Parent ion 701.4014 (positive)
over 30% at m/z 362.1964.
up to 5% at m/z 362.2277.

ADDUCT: [2M+Na]+
FORMULA: C19H25N5O
PRECURSOR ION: C38H50N10NaO2+
INSTRUMENT: Bruker timsTOF Pro 2
COLLISION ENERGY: 60 eV
CCS: 254.2
